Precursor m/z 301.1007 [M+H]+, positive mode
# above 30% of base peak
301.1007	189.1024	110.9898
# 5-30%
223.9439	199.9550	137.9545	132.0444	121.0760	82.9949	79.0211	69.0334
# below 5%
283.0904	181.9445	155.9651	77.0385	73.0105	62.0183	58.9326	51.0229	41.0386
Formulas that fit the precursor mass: C16H16N2O2S (+0.6 ppm), C24H12 (-1.6 ppm), C14H18FO4P (+2.5 ppm), C10H22Cl2N4S (-2.7 ppm), C11H11F3N6O (-4.1 ppm); 24 CHNOPSFCl formulas within 5 ppm
Predicted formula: C16H16N2O2S
What's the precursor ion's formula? C16H17N2O2S+
Major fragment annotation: 189.1024 C11H13N2O+; 132.0444 C8H6NO+; 121.0760 C7H9N2+; 110.9898 C5H3OS+; 82.9949 C4H3S+; 77.0385 C6H5+; 69.0334 C4H5O+; 41.0386 C3H5+
Which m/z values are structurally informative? 77.0385 = phenyl
Identify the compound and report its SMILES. C1CCN(c2ccc(NC(=O)c3ccsc3)cc2C)C1=O
Instrument: Orbitrap ID-X, MSn scans merged into one pseudo-MS2
Energy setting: NCE 20/40/45/60 merged
